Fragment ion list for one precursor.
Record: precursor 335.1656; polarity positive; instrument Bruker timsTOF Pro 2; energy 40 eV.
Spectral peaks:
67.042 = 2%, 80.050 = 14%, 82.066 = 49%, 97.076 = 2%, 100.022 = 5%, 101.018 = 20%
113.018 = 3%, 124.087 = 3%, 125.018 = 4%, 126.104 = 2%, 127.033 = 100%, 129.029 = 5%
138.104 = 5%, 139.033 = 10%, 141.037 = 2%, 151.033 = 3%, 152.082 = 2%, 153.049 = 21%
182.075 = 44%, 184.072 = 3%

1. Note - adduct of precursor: [M+H]+
2. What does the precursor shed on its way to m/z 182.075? C7H11N3O
3. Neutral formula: C15H22N6OS
4. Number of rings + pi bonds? 8
5. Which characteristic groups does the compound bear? amide; tertiary amine; aniline nitrogen; piperazine; pyrazole; thiazole
6. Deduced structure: Cc1nn(C)c(C)c1NC(=O)CN1CCN(c2nccs2)CC1
7. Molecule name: 2-[4-(1,3-thiazol-2-yl)piperazin-1-yl]-N-(1,3,5-trimethyl-1H-pyrazol-4-yl)acetamide
